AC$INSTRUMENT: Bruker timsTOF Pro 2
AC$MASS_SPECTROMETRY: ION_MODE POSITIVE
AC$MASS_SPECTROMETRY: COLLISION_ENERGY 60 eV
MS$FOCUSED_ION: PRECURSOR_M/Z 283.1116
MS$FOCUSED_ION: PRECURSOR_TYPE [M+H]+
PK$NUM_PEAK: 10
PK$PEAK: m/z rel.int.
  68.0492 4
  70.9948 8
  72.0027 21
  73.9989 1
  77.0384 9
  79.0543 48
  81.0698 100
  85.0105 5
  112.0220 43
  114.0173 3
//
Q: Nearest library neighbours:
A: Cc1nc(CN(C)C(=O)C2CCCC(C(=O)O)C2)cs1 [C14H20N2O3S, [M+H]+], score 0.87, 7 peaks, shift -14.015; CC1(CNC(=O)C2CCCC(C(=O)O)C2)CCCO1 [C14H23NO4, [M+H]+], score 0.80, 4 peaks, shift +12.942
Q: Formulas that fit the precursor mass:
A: C13H18N2O3S (+1.8 ppm), C12H20ClFO4 (+3.2 ppm), C11H20FO5P (+3.8 ppm), C10H16F6O2 (-4.0 ppm), C18H15FO2 (-4.6 ppm); 30 CHNOPSFCl formulas within 10 ppm
Q: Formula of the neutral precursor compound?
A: C13H18N2O3S
Q: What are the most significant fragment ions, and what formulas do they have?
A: 112.0220 C5H6NS+, 81.0698 C6H9+, 79.0543 C6H7+
Q: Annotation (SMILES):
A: Cc1csc(CNC(=O)C2CCCC(C(=O)O)C2)n1
Q: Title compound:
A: 3-{[(4-methyl-1,3-thiazol-2-yl)methyl]carbamoyl}cyclohexane-1-carboxylic acid
